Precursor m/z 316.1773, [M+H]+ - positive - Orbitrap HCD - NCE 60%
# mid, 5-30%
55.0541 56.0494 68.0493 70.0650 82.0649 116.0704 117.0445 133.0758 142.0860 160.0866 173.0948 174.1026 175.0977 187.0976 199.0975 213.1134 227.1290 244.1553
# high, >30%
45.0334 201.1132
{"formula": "C16H21N5O2", "smiles": "COCC(=O)N1CCN(c2cc(-n3cccc3)nc(C)n2)CC1"}
